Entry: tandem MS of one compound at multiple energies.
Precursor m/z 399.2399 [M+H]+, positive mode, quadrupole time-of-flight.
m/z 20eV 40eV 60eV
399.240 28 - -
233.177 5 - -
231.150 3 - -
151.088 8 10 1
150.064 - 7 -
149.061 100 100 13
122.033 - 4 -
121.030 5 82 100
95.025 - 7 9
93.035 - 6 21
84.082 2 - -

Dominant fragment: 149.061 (C9H9O2+) at low energy, 121.030 (C7H5O2+) at high energy.
1. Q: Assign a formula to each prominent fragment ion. 149.061 C9H9O2+; 121.030 C7H5O2+; 93.035 C6H5O+
2. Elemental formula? C22H30N4O3
3. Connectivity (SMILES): c1cc(OCC)ccc1C(=O)N1CCC(NC(=O)c2cnn(CC(C)C)c2)CC1
